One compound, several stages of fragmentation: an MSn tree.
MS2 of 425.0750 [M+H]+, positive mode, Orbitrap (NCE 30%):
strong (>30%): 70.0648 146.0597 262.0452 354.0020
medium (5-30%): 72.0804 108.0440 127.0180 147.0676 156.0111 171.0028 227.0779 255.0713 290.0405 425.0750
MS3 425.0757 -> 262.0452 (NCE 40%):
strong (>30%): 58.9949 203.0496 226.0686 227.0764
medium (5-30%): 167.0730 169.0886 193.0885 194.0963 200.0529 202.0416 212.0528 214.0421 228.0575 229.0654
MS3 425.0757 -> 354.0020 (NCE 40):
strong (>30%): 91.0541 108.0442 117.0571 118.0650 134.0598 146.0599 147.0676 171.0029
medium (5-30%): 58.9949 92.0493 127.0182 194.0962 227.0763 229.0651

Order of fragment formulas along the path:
C19H22ClN2O3S2+ -(C5H9NO3S)-> C14H13ClNS+
C19H22ClN2O3S2+ -(C4H9N)-> C15H13ClNO3S2+
Formula	C19H21ClN2O3S2
Name	2-[(4-chlorophenyl)sulfanyl]-N-[4-(1-pyrrolidinylsulfonyl)phenyl]propanamide
Smiles	CC(Sc1ccc(Cl)cc1)C(=O)Nc1ccc(S(=O)(=O)N2CCCC2)cc1
